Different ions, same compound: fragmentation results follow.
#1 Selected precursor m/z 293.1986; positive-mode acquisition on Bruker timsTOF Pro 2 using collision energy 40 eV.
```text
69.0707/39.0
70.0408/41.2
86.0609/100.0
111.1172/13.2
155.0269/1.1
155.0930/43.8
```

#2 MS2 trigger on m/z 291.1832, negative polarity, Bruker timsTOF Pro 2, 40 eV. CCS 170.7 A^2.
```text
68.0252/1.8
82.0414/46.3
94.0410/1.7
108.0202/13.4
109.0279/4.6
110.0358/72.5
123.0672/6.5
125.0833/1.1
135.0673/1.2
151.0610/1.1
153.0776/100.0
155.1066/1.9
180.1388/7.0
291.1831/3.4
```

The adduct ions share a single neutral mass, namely 292.1913 from 293.1986 as [M+H]+; 292.1905 from 291.1832 as [M-H]-.
Formula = C15H24N4O2
Fragments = from the [M-H]- precursor, 180.1388 C11H18NO-; 153.0776 C6H9N4O-; 110.0358 C4H4N3O-; 108.0202 C4H2N3O-; 82.0414 C3H4N3-
Smiles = O=C(C1CCCCCCC1)N1CCOCC1c1nc[nH]n1
